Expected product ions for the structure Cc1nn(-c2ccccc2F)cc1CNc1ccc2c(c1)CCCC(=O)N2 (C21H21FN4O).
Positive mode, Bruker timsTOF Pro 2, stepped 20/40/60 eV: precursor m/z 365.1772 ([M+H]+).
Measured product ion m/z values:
69.0574 (49) (C4H7N+); 95.0296 (54) (C6H4F+); 101.0391 (34) (C8H5+); 109.0451 (23) (C7H6F+); 115.0545 (48) (C9H7+); 121.0453 (24); 122.0408 (165); 128.0493 (39) (C9H6N+); 133.0455 (43); 134.0846 (22); 136.0562 (29); 142.0654 (27) (C10H8N+); 148.0559 (255); 160.0561 (21) (C10H7FN+); 161.0628 (75); 162.0722 (299); 169.0766 (54); 177.0830 (72) (C10H10FN2+); 189.0831 (1000) (C11H10FN2+); 365.1781 (987) (C21H22FN4O+)
Collision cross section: 196.5
